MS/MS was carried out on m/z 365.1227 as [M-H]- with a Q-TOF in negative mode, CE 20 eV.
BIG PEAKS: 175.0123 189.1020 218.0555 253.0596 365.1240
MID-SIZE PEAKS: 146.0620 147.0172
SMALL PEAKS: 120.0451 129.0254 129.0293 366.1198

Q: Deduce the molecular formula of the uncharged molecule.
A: C17H17F3N4O2
Q: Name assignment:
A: 1-(4-benzoylpiperazin-1-yl)-2-[3-(trifluoromethyl)-1H-pyrazol-1-yl]ethan-1-one
Q: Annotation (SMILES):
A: O=C(Cn1ccc(C(F)(F)F)n1)N1CCN(C(=O)c2ccccc2)CC1
